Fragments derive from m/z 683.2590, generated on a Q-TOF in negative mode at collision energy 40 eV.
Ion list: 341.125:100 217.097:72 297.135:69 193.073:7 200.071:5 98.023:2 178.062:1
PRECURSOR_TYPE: [2M-H]-. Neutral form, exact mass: 342.1328. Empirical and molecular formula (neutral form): C17H18N4O4. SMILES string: O=C(O)Cn1ccc(NC(=O)C2CC(=O)N(Cc3ccccc3)C2)n1.
